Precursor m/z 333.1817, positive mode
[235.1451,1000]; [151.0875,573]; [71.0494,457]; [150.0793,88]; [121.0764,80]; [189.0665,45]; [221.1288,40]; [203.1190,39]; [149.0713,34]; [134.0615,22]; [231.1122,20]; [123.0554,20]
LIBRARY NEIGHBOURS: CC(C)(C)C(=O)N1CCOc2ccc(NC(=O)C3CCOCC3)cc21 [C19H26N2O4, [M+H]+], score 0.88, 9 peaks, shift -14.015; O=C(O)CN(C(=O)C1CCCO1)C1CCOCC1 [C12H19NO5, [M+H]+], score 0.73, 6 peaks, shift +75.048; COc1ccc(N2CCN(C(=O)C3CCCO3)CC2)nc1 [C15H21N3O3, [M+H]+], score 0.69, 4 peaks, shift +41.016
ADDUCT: [M+H]+
CANDIDATE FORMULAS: C18H24N2O4 (+2.5 ppm), C19H25FN2S (+6.5 ppm), C16H23F3N2O2 (+9.8 ppm); 36 CHNOPSFCl formulas within 10 ppm
FORMULA: C18H24N2O4
SMILES: C1CCOC1C(=O)Nc1ccc2c(c1)N(C(=O)C(C)(C)C)CCO2
INSTRUMENT: Bruker timsTOF Pro 2
COLLISION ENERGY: 40 eV
CCS: 180.6
